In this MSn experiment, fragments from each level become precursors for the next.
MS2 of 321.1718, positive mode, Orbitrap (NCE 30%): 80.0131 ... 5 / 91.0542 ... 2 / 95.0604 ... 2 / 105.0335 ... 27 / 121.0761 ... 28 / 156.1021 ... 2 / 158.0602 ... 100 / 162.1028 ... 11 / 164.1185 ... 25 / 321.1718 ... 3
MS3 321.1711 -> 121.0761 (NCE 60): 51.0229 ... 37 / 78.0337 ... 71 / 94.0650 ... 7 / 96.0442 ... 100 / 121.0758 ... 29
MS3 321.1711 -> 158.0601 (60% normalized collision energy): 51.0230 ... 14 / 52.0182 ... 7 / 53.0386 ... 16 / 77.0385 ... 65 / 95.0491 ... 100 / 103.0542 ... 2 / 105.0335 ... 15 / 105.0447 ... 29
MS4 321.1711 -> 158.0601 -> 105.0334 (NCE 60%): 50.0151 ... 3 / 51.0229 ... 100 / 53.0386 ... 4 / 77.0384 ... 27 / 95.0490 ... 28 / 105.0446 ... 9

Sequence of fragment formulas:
C19H21N4O+ -(C12H12N2O)-> C7H9N2+
C19H21N4O+ -(C9H13N3)-> C10H8NO+ -(C3H3N)-> C7H5O+
adduct	[M+H]+
formula	C19H20N4O
smiles	c1ccc(-c2oncc2CN2CCN(c3ccccn3)CC2)cc1
name	1-[(5-PHENYL-1,2-OXAZOL-4-YL)METHYL]-4-(PYRIDIN-2-YL)PIPERAZINE
